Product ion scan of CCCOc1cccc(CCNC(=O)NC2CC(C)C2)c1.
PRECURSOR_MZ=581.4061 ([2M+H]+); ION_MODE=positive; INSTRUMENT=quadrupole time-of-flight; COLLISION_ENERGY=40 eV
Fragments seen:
86.0963;4.9 121.0654;13.1 163.1126;66.7 180.1392;100.0 291.2073;22.9
